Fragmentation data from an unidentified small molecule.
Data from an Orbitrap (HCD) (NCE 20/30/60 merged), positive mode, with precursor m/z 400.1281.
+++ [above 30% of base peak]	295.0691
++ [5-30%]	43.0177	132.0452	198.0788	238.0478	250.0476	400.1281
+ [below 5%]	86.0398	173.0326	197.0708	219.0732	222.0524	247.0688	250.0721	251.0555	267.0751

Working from [M+H]+: M = 400.1281 - 1.0073 = 399.1208 Da.
Accurate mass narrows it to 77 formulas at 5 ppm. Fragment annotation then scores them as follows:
C18H17F4N3O3 +0.5 ppm, 100%
C19H21F3NO3P -0.7 ppm, 100%
C16H14FN9O3 +1.2 ppm, 100%
Candidates C18H17F4N3O3 and C16H14FN9O3 explain the spectrum equally; C18H17F4N3O3 is correct (+0.5 ppm, RDBE 10).
Candidate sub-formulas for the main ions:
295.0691 C14H10F3N2O2+, loss of C4H8FNO
251.0555 C13H8F3NO+, loss of C5H10FN2O2
250.0476 C13H7F3NO+, loss of C5H11FN2O2
238.0478 C12H7F3NO+, loss of C6H11FN2O2
198.0788 C12H10N2O+, loss of C6H8F4NO2
173.0326 C7H4F3N2+, loss of C11H14FNO3
132.0452 C5H7FNO2+, loss of C13H11F3N2O
86.0398 C4H5FN+, loss of C14H13F3N2O3
43.0177 C2H3O+, loss of C16H15F4N3O2
Fragment-to-structure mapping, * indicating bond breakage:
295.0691 *C(=O)c1cccc(Oc2cc(CN)cc(C(F)(F)F)n2)c1
251.0555 *Cc1cc(Oc2cccc(*)c2)nc(C(F)(F)F)c1
250.0476 *Cc1cc(Oc2cccc(*)c2)nc(C(F)(F)F)c1
238.0478 *c1cccc(Oc2cc(*)cc(C(F)(F)F)n2)c1
Solution: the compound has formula C18H17F4N3O3 and SMILES NCc1cc(Oc2cccc(C(=O)N3CC(O)C(F)C3)c2)nc(C(F)(F)F)c1.
